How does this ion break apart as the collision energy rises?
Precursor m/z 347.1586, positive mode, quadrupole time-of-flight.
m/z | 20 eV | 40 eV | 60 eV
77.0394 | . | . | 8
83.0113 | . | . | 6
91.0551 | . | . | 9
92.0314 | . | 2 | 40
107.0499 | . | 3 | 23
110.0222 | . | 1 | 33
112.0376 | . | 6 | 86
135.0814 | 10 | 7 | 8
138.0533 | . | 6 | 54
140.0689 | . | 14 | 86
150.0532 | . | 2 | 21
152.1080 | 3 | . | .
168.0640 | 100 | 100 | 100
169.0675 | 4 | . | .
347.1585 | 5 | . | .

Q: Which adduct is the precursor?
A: [M+H]+
Q: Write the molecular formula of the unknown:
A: C16H21F3N2O3
Q: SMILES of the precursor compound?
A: CCOc1cccc(CNC(=O)C2COCCN2CC(F)(F)F)c1
Q: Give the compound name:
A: N-[(3-ethoxyphenyl)methyl]-4-(2,2,2-trifluoroethyl)morpholine-3-carboxamide
